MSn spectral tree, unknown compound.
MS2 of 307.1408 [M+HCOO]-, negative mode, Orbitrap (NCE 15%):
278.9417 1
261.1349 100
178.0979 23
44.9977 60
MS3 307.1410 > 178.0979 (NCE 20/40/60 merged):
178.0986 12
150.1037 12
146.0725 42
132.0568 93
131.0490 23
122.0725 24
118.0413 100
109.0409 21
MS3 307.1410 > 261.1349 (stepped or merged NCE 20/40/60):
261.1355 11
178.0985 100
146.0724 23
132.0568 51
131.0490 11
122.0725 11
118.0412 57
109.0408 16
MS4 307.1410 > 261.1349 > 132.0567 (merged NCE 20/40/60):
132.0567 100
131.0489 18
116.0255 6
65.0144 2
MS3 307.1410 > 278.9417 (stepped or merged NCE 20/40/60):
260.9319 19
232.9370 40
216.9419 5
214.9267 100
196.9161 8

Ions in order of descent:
C14H19N4O4- -(C5H7NO3)-> C9H12N3O-
C14H19N4O4- -(CH2O2)-> C13H17N4O2- -(C6H11NO2)-> C7H6N3-
- Determine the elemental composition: C13H18N4O2
- Give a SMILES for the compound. C1CN(c2ncccc2NC(=O)NC2CC2)CCO1
- Exam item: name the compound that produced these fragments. 3-cyclopropyl-1-[2-(morpholin-4-yl)pyridin-3-yl]urea
